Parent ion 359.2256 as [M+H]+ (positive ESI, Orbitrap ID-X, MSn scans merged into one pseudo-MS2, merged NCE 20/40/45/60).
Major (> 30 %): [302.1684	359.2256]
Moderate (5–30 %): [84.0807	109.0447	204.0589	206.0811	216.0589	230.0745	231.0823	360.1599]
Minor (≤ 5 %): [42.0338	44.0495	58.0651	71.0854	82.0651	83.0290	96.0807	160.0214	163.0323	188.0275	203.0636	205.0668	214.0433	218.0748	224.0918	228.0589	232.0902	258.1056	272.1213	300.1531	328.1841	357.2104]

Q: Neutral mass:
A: 358.2191
Q: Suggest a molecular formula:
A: C20H30N4S
Q: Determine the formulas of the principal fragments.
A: 302.1684 C17H24N3S+, 230.0745 C12H12N3S+, 204.0589 C10H10N3S+
Q: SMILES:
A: CCC(C)(C)C1CCc2sc3ncnc(N4CCN(C)CC4)c3c2C1
